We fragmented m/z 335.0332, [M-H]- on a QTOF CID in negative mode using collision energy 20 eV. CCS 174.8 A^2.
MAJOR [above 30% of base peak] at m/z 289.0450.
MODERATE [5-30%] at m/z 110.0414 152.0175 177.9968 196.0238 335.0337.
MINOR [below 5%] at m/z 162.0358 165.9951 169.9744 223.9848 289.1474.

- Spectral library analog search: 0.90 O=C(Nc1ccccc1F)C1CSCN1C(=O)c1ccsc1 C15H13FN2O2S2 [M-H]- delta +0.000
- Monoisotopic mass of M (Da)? 336.0402
- Proposed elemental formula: C15H13FN2O2S2
- Annotation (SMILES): O=C(Nc1cccc(F)c1)C1CSCN1C(=O)c1ccsc1
